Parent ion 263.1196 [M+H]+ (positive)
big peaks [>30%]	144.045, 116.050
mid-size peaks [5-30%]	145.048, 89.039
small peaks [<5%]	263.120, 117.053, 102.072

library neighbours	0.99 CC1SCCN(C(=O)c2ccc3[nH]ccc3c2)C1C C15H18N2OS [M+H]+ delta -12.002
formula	C14H15FN2O2
rdbe	8
name	[(2S,4S)-4-fluoro-1-(1H-indole-6-carbonyl)pyrrolidin-2-yl]methanol
smiles	O=C(c1ccc2cc[nH]c2c1)N1CC(F)CC1CO
instrument	Bruker timsTOF Pro 2
collision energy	stepped 20/40/60 eV
ccs	158.9
